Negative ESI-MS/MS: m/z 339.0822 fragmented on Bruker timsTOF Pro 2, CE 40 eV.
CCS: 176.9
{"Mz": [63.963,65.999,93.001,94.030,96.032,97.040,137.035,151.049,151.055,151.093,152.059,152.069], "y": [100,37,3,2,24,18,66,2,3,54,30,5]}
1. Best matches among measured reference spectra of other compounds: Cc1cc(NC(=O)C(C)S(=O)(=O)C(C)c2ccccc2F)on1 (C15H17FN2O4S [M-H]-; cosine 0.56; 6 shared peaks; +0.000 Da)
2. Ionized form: [M-H]-
3. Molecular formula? C15H17FN2O4S
4. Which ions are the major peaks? 152.059 C7H8N2O2-; 137.035 C6H5N2O2-; 97.040 C4H5N2O-; 96.032 C4H4N2O-; 63.963 O2S-
5. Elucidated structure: c1(F)ccc(C(C)S(=O)(=O)C(C)C(=O)Nc2cc(C)no2)cc1
